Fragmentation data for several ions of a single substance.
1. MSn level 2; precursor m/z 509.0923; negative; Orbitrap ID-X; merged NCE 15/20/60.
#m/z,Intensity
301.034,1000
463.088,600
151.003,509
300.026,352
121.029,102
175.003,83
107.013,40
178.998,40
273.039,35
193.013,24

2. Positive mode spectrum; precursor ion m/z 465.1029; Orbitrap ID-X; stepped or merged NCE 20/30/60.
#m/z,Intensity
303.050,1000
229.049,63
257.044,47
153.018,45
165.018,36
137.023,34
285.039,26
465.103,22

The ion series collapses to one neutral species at 464.0941 from 509.0923 as [M+HCOO]-; 464.0956 from 465.1029 as [M+H]+.
FORMULA: C21H20O12
FRAGMENTS: from the [M+HCOO]- precursor, 463.088 C21H19O12-, 301.034 C15H9O7-, 300.026 C15H8O7-, 175.003 C9H3O4-, 151.003 C7H3O4-
NP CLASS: Shikimates and Phenylpropanoids; Flavonoids; Flavonols
SMILES: O=c1c(O)c(-c2ccc(O)c(O)c2)oc2cc(OC3OC(CO)C(O)C(O)C3O)cc(O)c12
NAME: Quercimeritrin
REPORTED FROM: Salix purpurea, Salix pentandroides, Salix caprea and 38 more
